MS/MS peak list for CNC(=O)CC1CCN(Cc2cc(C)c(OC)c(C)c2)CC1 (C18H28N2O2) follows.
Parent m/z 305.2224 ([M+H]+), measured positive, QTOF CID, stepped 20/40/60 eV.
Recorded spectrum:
- 79.055 2 (C6H7+)
- 91.055 6 (C7H7+)
- 103.055 2 (C8H7+)
- 105.070 9 (C8H9+)
- 133.065 3 (C9H9O+)
- 134.073 7 (C9H10O+)
- 149.097 100 (C10H13O+)
- 305.223 12 (C18H29N2O2+)
Ion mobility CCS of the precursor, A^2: 174.5
